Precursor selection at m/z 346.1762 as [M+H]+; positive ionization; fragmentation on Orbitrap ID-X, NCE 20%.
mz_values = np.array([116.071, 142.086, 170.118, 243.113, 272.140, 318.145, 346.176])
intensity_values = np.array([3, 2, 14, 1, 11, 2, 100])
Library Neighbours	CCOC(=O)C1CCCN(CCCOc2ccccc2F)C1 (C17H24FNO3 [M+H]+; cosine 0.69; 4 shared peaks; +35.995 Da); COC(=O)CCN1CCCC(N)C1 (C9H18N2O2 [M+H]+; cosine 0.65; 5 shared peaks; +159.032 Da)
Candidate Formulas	C18H23N3O4 (+0.2 ppm), C15H27ClF3NO2 (+2.0 ppm), C14H27F3NO3P (+2.5 ppm), C11H20FN9O3 (+4.7 ppm); 24 CHNOPSFCl formulas within 5 ppm
Formula	C18H23N3O4
Smiles	CCOC(=O)CN1CCC(N2CC(=O)N(c3ccccc3)C2=O)CC1
